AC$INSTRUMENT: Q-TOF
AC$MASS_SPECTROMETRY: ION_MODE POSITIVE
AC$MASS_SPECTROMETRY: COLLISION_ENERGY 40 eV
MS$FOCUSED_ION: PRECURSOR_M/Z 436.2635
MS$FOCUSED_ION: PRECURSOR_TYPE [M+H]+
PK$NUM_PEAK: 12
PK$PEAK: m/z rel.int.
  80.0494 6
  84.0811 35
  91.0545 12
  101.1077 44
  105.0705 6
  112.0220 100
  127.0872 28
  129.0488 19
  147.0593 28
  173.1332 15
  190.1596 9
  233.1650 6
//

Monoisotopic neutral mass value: 435.2556
Q: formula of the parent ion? C23H38N3O3S+
Annotate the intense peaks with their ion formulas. 173.1332 C13H17+; 147.0593 C5H11N2OS+; 127.0872 C6H11N2O+; 101.1077 C5H13N2+; 84.0811 C5H10N+
Write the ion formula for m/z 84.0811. C5H10N+
Which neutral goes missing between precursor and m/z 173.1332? C10H21N3O3S
What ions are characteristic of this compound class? 84.0811 = tetrahydropyridinium (piperidine type)
Based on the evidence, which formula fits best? C23H37N3O3S
Give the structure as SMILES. CC(C)(C)S(=O)(=O)N1CCC(NC(=O)NCC2(c3ccccc3)CCCCC2)CC1
What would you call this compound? 3-[1-(2-methylpropane-2-sulfonyl)piperidin-4-yl]-1-[(1-phenylcyclohexyl)methyl]urea
